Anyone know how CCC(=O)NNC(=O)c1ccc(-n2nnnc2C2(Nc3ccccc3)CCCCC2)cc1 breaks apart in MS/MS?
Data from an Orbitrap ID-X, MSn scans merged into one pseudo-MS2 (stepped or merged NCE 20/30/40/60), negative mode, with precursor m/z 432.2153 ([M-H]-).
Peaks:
data = [
    (41.014,31),
    (41.998,25),
    (64.019,5),
    (113.035,29),
    (116.038,79),
    (117.045,100),
    (119.025,5),
    (142.041,6),
    (144.032,21),
    (145.040,15),
    (158.035,10),
    (160.051,8),
    (174.054,30),
    (175.062,23),
    (230.080,13),
    (231.088,32)
]
